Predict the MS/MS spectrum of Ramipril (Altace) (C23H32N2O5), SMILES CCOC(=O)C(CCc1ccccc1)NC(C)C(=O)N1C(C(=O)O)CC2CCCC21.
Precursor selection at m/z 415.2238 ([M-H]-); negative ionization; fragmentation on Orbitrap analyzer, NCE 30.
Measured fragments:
415.2225 / 81
210.1131 / 11
186.0916 / 24
166.1231 / 98
154.0868 / 100
91.0548 / 25
